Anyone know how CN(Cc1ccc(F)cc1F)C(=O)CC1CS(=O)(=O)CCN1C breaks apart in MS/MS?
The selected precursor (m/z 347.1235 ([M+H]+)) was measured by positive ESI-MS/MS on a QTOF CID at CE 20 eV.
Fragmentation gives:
productMz=127.0357 ab=0.03 ion=C7H5F2+ | productMz=148.0433 ab=1.00 ion=C5H10NO2S+ | productMz=150.0404 ab=0.05 | productMz=200.0887 ab=0.23 ion=C10H12F2NO+ | productMz=347.1239 ab=0.79 ion=C15H21F2N2O3S+
CCS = 178.8
